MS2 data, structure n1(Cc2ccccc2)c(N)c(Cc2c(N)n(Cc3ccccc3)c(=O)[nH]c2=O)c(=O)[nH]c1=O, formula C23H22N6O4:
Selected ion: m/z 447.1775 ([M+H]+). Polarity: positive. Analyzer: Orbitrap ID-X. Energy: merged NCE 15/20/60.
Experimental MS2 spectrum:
91.054, 100 <C7H7+> | 230.092, 67 <C12H12N3O2+> | 218.092, 32 <C11H12N3O2+>
